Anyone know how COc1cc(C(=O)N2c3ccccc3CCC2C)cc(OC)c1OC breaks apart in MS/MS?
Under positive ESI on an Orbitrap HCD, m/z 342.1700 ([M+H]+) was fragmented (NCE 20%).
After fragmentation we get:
118.0649 (42), 132.0442 (75), 146.0598 (77), 146.0961 (42), 174.0911 (342), 195.0650 (634), 342.1694 (999)
